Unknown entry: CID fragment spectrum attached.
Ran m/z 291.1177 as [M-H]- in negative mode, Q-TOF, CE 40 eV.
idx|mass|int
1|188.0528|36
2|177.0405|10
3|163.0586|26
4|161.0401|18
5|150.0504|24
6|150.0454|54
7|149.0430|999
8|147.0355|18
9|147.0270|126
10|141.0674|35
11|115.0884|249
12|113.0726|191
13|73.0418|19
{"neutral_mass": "292.1245", "precursor_ion": "C15H19N2O2S-", "fragments": "149.0430 C9H9S-; 147.0270 C9H7S-; 141.0674 C6H9N2O2-; 115.0884 C5H11N2O-; 113.0726 C5H9N2O-", "formula": "C15H20N2O2S", "rdbe": "7", "smiles": "Cc1ccc2c(c1)SC(C(=O)NCC(=O)NC(C)C)C2"}
